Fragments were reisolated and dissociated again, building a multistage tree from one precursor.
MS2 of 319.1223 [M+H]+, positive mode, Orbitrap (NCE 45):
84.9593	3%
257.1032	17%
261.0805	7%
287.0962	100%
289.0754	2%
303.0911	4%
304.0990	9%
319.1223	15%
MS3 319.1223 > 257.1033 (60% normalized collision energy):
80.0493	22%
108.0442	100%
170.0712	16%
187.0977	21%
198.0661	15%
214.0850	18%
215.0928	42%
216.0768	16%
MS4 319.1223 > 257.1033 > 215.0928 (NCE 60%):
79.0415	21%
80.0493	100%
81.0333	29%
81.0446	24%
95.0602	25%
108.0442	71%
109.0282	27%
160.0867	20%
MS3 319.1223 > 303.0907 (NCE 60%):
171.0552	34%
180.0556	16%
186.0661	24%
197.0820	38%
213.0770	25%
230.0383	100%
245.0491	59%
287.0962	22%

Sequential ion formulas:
C15H19N4O2S+ -(C2H6S)-> C13H13N4O2+
C15H19N4O2S+ -(CH4)-> C14H15N4O2S+
{"formula": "C15H18N4O2S", "smiles": "c1(C)cnc(SC)nc1Nc1cc(NC(C)=O)ccc1OC"}
